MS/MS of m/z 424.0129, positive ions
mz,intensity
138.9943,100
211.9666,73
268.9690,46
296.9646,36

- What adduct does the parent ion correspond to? [M+H]+
- Elemental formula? C17H12Cl3N5O2
- Calculated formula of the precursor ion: C17H13Cl3N5O2+
- Peak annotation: 296.9646 C14H8Cl3O+; 268.9690 C13H8Cl3+; 138.9943 C7H4ClO+
- Equivalents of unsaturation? 13
- Which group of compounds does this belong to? Benzenoids > Benzene and substituted derivatives > Benzophenones
- Propose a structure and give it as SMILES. NC(=O)c1nnn(Cc2cc(Cl)c(C(=O)c3ccc(Cl)cc3)c(Cl)c2)c1N
- Proper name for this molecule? Carboxyamidotriazole
- Which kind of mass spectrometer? Orbitrap ID-X
- Energy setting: merged NCE 20/30/60
